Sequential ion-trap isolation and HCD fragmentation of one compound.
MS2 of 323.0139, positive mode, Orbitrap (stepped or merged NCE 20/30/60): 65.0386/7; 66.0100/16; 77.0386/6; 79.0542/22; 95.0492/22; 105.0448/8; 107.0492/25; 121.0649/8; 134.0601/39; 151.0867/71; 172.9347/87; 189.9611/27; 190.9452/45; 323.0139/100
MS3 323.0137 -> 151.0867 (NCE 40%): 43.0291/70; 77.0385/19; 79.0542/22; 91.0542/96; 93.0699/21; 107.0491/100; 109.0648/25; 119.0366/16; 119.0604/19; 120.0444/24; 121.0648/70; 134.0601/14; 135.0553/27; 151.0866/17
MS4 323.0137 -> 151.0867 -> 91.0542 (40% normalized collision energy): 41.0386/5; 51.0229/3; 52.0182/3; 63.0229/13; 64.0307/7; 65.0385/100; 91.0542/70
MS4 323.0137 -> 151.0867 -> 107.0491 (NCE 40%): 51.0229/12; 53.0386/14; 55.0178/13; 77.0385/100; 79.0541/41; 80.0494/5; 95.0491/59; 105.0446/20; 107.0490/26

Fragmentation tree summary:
C12H12BrN4O2+ -(C4HBrN2O)-> C8H11N2O+ -(CH4N2O)-> C7H7+
C12H12BrN4O2+ -(C4HBrN2O)-> C8H11N2O+ -(CH4N2)-> C7H7O+
1. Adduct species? [M+H]+
2. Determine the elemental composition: C12H11BrN4O2
3. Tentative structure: COc1ccccc1C=NNC(=O)c1[nH]ncc1Br
